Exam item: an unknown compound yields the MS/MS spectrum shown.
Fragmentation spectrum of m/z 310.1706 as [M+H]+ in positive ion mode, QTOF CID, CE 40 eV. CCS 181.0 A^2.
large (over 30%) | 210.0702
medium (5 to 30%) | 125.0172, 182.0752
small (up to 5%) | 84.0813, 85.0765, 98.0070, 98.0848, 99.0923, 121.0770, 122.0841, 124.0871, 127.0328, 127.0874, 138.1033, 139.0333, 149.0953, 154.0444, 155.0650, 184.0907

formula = C14H23N5OS
smiles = CN1CCN(c2ncc(C(=O)NC3CCCNC3)s2)CC1
name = 2-(4-methylpiperazin-1-yl)-N-(piperidin-3-yl)-1,3-thiazole-5-carboxamide
